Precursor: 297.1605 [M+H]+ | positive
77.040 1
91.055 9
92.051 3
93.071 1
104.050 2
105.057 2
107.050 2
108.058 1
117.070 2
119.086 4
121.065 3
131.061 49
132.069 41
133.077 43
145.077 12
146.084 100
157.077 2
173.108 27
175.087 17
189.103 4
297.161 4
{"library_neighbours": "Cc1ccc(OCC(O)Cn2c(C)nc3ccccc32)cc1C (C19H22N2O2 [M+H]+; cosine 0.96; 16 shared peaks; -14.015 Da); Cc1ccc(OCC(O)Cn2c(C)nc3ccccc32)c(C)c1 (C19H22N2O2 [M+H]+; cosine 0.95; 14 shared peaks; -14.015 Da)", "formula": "C18H20N2O2", "fragments": "173.108 C11H13N2+; 146.084 C9H10N2+; 133.077 C8H9N2+; 132.069 C8H8N2+; 131.061 C8H7N2+", "rdbe": "10", "smiles": "Cc1ccccc1OCC(O)Cn1c(C)nc2ccccc21", "name": "1-(2-methyl-1H-1,3-benzodiazol-1-yl)-3-(2-methylphenoxy)propan-2-ol", "instrument": "Bruker timsTOF Pro 2", "collision_energy": "40 eV", "ccs": "170.0"}
